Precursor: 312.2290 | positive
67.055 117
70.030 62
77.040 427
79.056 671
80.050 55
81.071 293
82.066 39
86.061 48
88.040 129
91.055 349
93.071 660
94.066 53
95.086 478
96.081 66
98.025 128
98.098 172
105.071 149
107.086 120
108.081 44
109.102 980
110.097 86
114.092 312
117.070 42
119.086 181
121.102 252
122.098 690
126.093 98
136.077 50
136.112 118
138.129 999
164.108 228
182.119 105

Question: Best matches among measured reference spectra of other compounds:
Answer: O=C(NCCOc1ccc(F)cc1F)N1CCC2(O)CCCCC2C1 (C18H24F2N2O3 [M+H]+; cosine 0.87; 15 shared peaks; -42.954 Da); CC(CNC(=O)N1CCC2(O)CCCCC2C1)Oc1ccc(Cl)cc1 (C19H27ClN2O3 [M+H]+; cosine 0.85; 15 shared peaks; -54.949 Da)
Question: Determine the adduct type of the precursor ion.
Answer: [M+H]+
Question: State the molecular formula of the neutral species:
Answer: C16H29N3O3
Question: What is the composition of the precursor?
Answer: C16H30N3O3+
Question: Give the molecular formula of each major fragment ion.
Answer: 138.129 C9H16N+, 122.098 C8H12N+, 109.102 C8H13+
Question: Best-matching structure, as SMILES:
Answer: CCCNC(=O)CCNC(=O)N1CCC2(O)CCCCC2C1
Question: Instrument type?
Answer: Bruker timsTOF Pro 2
Question: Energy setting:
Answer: 60 eV
Question: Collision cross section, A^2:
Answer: 181.1
